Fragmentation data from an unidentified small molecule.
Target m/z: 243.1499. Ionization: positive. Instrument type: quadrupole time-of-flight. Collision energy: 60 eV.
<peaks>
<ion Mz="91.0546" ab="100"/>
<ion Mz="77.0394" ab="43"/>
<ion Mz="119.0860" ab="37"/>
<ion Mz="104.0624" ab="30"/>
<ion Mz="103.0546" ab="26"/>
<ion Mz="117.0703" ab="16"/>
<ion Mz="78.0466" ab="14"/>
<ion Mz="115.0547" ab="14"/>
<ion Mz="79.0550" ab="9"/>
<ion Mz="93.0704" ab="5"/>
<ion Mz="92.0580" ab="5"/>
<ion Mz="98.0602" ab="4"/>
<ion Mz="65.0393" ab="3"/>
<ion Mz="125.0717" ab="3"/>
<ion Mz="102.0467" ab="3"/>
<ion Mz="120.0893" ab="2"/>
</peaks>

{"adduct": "[M+H]+", "formula": "C15H18N2O", "groups": "benzene ring, pyrimidine", "smiles": "Cc1ccc(Cn2cnc(C)c(C)c2=O)cc1C"}
